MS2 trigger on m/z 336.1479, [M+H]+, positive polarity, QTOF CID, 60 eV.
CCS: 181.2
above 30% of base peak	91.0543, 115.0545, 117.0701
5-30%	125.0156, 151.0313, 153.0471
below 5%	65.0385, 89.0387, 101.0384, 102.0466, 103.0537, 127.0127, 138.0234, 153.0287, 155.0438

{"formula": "C17H22ClN3O2", "groups": "tertiary amine, benzene ring, morpholine, aryl chloride", "smiles": "CCc1cccc(Cl)c1CN1CC(C)OC(c2nnc(C)o2)C1", "name": "(2R,6R)-4-[(2-chloro-6-ethylphenyl)methyl]-2-methyl-6-(5-methyl-1,3,4-oxadiazol-2-yl)morpholine"}
